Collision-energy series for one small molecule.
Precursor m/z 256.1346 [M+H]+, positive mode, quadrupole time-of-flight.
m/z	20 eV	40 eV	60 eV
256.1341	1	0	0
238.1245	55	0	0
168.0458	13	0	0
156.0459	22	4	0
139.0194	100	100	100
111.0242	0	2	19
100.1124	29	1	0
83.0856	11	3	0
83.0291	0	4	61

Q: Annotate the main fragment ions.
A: 238.1245 C13H17FNO2+, 168.0458 C8H7FNO2+, 156.0459 C7H7FNO2+, 139.0194 C7H4FO2+, 111.0242 C6H4FO+, 100.1124 C6H14N+, 83.0856 C6H11+, 83.0291 C5H4F+
Q: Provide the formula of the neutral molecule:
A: C13H18FNO3
Q: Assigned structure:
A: CC(C)C(O)CCNC(=O)c1c(O)cccc1F
